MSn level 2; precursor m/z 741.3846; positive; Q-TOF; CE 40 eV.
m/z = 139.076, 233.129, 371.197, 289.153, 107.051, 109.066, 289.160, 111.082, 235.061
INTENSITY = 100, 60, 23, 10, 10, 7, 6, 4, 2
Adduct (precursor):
[2M+H]+
Neutral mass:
370.1893
Molecular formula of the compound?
C21H26N2O4
Fragment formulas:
371.197 C21H27N2O4+, 233.129 C13H17N2O2+, 139.076 C8H11O2+
Connectivity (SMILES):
COCC(NC(=O)C1CCN(C(=O)c2ccccc2)CC1)c1ccc(C)o1
